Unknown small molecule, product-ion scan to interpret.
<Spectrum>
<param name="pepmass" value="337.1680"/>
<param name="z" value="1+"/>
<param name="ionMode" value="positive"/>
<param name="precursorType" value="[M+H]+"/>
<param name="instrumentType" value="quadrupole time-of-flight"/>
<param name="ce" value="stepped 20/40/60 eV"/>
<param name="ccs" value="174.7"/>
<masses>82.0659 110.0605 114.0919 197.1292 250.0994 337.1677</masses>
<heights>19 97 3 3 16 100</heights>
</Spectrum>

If [M+H]+ is correct, the neutral compound is 337.1680 - 1.0073 = 336.1607 Da.
formula_candidates=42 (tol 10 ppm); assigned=C16H21FN4O3; error=+2.8 ppm; rdbe=8
My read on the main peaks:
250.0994 C12H13FN3O2+, loss of morpholine (C4H9NO)
110.0605 C6H8NO+, loss of C10H14FN3O2
82.0659 C5H8N+, loss of C11H14FN3O3
The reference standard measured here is 3-fluoro-N-{1-[2-(morpholin-4-yl)ethyl]-5-oxopyrrolidin-3-yl}pyridine-4-carboxamide, C16H21FN4O3, O=C(NC1CC(=O)N(CCN2CCOCC2)C1)c1ccncc1F.
